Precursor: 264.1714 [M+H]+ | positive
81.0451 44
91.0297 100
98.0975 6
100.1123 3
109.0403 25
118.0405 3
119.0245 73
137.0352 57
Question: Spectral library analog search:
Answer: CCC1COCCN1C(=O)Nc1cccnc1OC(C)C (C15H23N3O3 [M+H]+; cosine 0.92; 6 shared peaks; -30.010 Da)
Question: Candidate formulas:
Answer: C14H21N3O2 (+2.8 ppm), C12H26NO3P (-3.4 ppm), C9H22ClN7 (+6.1 ppm), C7H18FN9O (+8.7 ppm); 8 CHNOPSFCl formulas within 10 ppm
Question: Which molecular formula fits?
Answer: C14H21N3O2
Question: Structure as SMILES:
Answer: CCOc1ncccc1NC(=O)N1CCCCCC1
Question: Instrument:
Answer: Bruker timsTOF Pro 2
Question: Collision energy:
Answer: 60 eV
Question: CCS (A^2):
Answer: 163.8
